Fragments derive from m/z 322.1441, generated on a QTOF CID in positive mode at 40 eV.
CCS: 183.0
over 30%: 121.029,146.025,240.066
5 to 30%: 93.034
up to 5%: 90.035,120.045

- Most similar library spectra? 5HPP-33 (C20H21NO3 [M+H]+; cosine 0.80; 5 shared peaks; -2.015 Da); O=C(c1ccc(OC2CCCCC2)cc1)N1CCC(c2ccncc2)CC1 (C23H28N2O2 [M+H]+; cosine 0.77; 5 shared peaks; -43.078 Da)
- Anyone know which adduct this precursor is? [M+H-NH3]+
- Elemental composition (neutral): C20H22N2O3
- What's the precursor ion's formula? C20H20NO3+
- Candidate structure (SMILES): NC(=O)c1ccccc1NC(=O)c1cccc(OC2CCCCC2)c1
